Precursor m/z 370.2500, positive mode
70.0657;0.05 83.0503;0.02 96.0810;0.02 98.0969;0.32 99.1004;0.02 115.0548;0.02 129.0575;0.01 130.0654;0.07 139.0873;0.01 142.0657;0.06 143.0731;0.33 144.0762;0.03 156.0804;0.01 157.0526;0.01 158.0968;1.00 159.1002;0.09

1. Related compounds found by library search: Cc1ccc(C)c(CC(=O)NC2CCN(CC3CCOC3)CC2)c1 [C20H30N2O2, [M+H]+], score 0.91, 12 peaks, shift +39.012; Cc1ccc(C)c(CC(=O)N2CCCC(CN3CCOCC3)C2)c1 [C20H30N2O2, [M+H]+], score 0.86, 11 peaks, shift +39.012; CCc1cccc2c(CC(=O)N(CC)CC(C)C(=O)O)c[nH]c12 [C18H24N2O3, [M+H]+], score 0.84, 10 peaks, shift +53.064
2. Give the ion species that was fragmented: [M+H]+
3. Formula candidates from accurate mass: C19H32FN3O3 (-0.1 ppm), C22H31N3O2 (+3.0 ppm), C17H37FNO4P (-4.6 ppm); 32 CHNOPSFCl formulas within 10 ppm
4. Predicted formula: C22H31N3O2
5. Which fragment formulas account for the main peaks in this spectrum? 158.0968 C11H12N+; 143.0731 C10H9N+; 98.0969 C6H12N+
6. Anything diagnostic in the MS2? 130.0654 = indolylmethyl (quinolinium)
7. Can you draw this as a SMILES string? CCc1cccc2c(CC(=O)NC3CCN(CC4CCOC4)CC3)c[nH]c12
8. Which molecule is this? 2-(7-ethyl-1H-indol-3-yl)-N-{1-[(oxolan-3-yl)methyl]piperidin-4-yl}acetamide
9. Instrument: Bruker timsTOF Pro 2
10. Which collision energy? 60 eV
11. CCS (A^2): 197.0
